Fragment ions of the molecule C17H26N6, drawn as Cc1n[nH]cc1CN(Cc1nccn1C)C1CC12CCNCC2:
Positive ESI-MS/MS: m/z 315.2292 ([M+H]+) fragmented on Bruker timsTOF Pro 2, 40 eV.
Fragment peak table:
MZ: 83.061; i: 6; annotation: C4H7N2+,
MZ: 95.061; i: 100; annotation: C5H7N2+,
MZ: 96.081; i: 4; annotation: C6H10N+,
MZ: 108.081; i: 5; annotation: C7H10N+,
MZ: 110.097; i: 18; annotation: C7H12N+,
MZ: 112.087; i: 4; annotation: C5H10N3+,
MZ: 122.097; i: 3; annotation: C8H12N+,
MZ: 139.123; i: 4; annotation: C8H15N2+,
MZ: 204.150; i: 2; annotation: C12H18N3+,
MZ: 221.177; i: 3; annotation: C12H21N4+
Ion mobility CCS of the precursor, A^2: 172.9
